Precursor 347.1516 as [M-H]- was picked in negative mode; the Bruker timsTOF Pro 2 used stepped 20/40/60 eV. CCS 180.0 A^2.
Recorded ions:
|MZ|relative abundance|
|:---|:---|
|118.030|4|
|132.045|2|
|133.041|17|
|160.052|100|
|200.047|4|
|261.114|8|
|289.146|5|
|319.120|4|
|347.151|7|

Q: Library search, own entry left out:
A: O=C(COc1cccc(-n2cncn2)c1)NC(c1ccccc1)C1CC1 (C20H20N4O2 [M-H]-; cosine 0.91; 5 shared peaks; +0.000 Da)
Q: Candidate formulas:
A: C20H20N4O2 (+0.7 ppm), C17H24ClF3N2 (+2.5 ppm), C18H25N2O3P (-4.0 ppm); 62 CHNOPSFCl formulas within 10 ppm
Q: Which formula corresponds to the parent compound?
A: C20H20N4O2
Q: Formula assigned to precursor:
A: C20H19N4O2-
Q: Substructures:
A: amide, benzene ring
Q: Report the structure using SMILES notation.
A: O=C(COc1cccc(-n2cncn2)c1)NC1(c2ccccc2)CCC1
